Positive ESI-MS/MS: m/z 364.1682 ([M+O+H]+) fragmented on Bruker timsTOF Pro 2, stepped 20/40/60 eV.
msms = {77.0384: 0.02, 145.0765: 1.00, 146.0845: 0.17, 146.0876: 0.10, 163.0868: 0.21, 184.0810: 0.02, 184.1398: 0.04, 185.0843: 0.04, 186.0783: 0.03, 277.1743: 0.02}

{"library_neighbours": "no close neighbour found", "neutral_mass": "347.1667", "formula": "C18H25N3O2S", "fragments": "146.0845 C9H10N2+, 145.0765 C9H9N2+", "smiles": "c12ccccc1nc(C(C)SCC(=O)NCC1(O)CCCCC1)[nH]2"}
